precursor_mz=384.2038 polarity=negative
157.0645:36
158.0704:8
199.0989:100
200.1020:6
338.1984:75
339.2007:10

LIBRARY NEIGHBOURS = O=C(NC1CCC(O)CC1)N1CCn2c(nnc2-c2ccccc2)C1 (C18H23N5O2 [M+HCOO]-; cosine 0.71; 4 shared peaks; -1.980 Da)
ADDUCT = [M+HCOO]-
NEUTRAL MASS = 339.2059
FORMULA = C19H25N5O
RDBE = 10
SMILES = CC1(CNC(=O)N2CCn3c(nnc3-c3ccccc3)C2)CCCC1
NAME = N-[(1-methylcyclopentyl)methyl]-3-phenyl-5H,6H,7H,8H-[1,2,4]triazolo[4,3-a]pyrazine-7-carboxamide
INSTRUMENT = Bruker timsTOF Pro 2
COLLISION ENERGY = stepped 20/40/60 eV
CCS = 197.3
